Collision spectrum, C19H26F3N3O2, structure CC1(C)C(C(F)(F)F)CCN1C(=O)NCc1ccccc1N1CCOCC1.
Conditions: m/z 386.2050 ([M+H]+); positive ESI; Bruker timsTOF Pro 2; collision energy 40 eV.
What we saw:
176.1081 : 1.00
152.0689 : 0.47
164.1079 : 0.20
146.0975 : 0.13
194.0800 : 0.12
148.1130 : 0.11
219.1134 : 0.05
118.0658 : 0.04
120.0814 : 0.03
131.0714 : 0.02
132.0630 : 0.02
CCS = 183.6
